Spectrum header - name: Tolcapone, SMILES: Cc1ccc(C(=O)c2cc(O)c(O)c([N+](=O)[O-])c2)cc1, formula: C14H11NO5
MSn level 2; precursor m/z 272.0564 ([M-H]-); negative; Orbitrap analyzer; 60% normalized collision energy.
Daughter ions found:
141.071 37
169.065 56 C12H9O-
181.065 100 C13H9O-
182.061 61
197.060 24 C13H9O2-
225.055 24 C14H9O3-
